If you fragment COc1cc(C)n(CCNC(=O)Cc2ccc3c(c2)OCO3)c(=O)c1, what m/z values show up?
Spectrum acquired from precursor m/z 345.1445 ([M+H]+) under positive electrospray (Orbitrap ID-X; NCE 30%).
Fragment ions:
High, > 30 % at m/z 206.081.
Mid, 5–30 % at m/z 166.086 / 140.071 / 135.044.
Low, ≤ 5 % at m/z 183.113.
